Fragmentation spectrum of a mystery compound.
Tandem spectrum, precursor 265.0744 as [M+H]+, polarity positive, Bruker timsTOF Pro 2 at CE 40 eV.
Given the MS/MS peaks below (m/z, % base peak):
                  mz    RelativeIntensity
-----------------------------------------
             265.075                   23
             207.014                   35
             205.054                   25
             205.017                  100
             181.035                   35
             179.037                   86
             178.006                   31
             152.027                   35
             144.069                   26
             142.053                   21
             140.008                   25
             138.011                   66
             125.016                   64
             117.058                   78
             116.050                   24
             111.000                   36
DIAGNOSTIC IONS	125.016 = chlorobenzyl
FORMULA	C13H13ClN2O2
RDBE	8
GROUPS	carboxylic acid, benzene ring, pyrazole, aryl chloride
SMILES	CC(C)c1c(C(=O)O)cnn1-c1ccc(Cl)cc1
NAME	1-(4-chlorophenyl)-5-(propan-2-yl)-1H-pyrazole-4-carboxylic acid
